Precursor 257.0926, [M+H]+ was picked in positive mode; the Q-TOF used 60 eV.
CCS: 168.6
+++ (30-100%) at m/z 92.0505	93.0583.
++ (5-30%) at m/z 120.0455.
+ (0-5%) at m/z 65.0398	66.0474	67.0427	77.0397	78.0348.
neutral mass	256.0848
precursor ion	C14H13N2O3+
fragments	120.0455 C7H6NO+; 93.0583 C6H7N+; 92.0505 C6H6N+
formula	C14H12N2O3
rdbe	10
groups	carboxylic acid; amide; benzene ring; pyridine
smiles	O=C(Cc1cccnc1)Nc1ccc(C(=O)O)cc1
name	4-[2-(pyridin-3-yl)acetamido]benzoic acid
